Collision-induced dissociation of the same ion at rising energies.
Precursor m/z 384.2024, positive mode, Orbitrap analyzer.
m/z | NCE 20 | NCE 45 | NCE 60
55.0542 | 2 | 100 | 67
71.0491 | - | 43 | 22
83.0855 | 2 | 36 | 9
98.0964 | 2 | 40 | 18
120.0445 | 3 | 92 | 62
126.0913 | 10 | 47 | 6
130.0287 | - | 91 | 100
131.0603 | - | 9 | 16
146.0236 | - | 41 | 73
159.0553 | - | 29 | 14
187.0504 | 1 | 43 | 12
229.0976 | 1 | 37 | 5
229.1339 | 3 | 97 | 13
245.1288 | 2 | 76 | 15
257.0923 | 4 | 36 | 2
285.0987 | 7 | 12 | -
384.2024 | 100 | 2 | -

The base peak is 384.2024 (C20H26N5O3+) when the collision energy is low and 130.0287 (C8H4NO+) when it is high.
Adduct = [M+H]+
Fragments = 285.0987 C14H13N4O3+, 245.1288 C14H17N2O2+, 229.1339 C14H17N2O+, 229.0976 C13H13N2O2+, 187.0504 C10H7N2O2+, 159.0553 C9H7N2O+, 146.0236 C8H4NO2+, 131.0603 C8H7N2+
Formula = C20H25N5O3
Smiles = O=C(Nc1ccc(C(=O)N2CCCCCC2)cc1)c1cn(C2CCOC2)nn1
Name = N-[4-(azepane-1-carbonyl)phenyl]-1-(oxolan-3-yl)-1H-1,2,3-triazole-4-carboxamide
